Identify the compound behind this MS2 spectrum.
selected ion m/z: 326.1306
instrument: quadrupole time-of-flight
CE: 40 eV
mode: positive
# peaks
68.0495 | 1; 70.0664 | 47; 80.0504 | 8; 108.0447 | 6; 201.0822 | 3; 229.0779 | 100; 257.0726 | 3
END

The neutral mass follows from [M+H]+ as 326.1306 - 1.0073 = 325.1233 Da.
formula_candidates=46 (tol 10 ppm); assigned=C18H16FN3O2; error=+2.1 ppm; rdbe=12
Working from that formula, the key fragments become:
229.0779 C13H10FN2O+, loss of C5H7NO
70.0664 C4H8N+, loss of C14H9FN2O2; pyrrolinium (proline/pyrrolidine immonium)
The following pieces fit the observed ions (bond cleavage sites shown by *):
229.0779 *Nc1ccc2nc(-c3ccc(F)cc3)oc2c1
70.0664 *C1CCCN1
Answer: N-[2-(4-fluorophenyl)-1,3-benzoxazol-6-yl]pyrrolidine-2-carboxamide; C18H16FN3O2; O=C(Nc1ccc2nc(-c3ccc(F)cc3)oc2c1)C1CCCN1
